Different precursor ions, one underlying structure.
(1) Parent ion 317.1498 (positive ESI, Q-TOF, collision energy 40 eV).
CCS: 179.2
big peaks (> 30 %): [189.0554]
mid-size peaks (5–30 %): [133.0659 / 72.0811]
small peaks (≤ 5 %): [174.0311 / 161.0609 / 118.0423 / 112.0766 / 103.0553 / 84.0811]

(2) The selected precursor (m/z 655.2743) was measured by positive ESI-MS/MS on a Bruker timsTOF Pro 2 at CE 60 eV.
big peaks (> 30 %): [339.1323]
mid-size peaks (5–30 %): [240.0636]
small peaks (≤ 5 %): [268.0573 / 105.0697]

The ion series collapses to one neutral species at 316.1425 from 317.1498 as [M+H]+; 316.1425 from 655.2743 as [2M+Na]+.
Q: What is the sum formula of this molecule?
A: C17H20N2O4
Q: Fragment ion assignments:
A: from the [2M+Na]+ precursor, 339.1323 C17H20N2NaO4+; 268.0573 C13H11NNaO4+; 240.0636 C12H11NNaO3+
Q: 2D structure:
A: COc1cccc2c(C)c(C(=O)NCC(=O)N3CCCC3)oc12
